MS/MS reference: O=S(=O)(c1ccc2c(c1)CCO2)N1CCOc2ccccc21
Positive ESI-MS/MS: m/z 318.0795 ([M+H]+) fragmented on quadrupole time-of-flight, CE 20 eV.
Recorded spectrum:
93.033 16 C6H5O+
134.060 40 C8H8NO+
135.069 100 C8H9NO+
180.117 12
CCS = 239.6
